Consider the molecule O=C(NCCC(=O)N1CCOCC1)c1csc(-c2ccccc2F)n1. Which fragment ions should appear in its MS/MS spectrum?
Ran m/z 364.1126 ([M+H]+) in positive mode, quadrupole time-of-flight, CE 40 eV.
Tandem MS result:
mz_array: [88.0758, 142.0869, 205.0239, 206.0077, 208.0048, 223.0342, 224.0276, 235.0341]
intensity_array: [4, 6, 5, 100, 6, 13, 4, 21]
Collision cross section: 188.7
